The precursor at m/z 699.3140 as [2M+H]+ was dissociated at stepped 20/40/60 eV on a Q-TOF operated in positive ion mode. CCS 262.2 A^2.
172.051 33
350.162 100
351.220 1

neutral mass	349.1539
formula	C19H19N5O2
smiles	O=C(c1ccc(-c2ncn[nH]2)cc1)N1CCC(OCc2ccncc2)C1
